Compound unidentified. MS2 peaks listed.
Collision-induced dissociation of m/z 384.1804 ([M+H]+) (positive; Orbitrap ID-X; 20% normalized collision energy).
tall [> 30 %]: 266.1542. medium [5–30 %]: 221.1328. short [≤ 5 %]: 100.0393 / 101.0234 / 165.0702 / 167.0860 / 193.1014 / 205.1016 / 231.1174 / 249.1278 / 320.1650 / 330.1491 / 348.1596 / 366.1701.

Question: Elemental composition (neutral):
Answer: C22H25NO5
Question: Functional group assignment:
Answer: carboxylic acid; amide; benzene ring
Question: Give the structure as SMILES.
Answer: CC(CC(Cc1ccc(-c2ccccc2)cc1)NC(=O)CCC(=O)O)C(=O)O
Question: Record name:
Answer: Sacubitrilat
